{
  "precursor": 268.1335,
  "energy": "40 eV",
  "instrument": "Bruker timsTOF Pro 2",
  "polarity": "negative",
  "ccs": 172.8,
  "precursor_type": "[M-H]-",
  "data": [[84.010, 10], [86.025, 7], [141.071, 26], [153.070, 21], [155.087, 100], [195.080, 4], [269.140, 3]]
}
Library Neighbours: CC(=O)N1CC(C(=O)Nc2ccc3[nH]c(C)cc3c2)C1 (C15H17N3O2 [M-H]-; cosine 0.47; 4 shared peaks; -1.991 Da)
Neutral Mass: 269.1416
Candidate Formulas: C17H19NO2 (-3.0 ppm), C10H24FN3S2 (+4.5 ppm), C11H24ClNO4 (+5.2 ppm), C11H25Cl2N3 (-6.6 ppm); 19 CHNOPSFCl formulas within 10 ppm
Formula: C17H19NO2
Fragments: 195.080 C14H11O-, 155.087 C12H11-, 153.070 C12H9-, 141.071 C11H9-, 86.025 C3H4NO2-, 84.010 C3H2NO2-
Rdbe: 9
Smiles: CC(c1ccc2ccccc2c1)N(CC(=O)O)C1CC1
